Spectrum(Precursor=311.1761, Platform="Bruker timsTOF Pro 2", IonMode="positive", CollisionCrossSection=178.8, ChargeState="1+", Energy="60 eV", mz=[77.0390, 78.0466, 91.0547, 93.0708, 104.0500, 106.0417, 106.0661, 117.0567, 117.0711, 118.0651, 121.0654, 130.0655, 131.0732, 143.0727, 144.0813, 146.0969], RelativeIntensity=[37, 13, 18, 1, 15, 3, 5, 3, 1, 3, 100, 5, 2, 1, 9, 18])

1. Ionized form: [M+H]+
2. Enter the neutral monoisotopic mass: 310.1681
3. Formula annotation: C19H22N2O2
4. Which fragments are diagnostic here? 121.0654 = methoxybenzyl; 91.0547 = benzyl/tropylium; 77.0390 = phenyl
5. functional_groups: amide; methoxy; aniline nitrogen; benzene ring; pyrrolidine
6. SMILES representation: COc1ccc(CC(=O)NC2CCN(c3ccccc3)C2)cc1
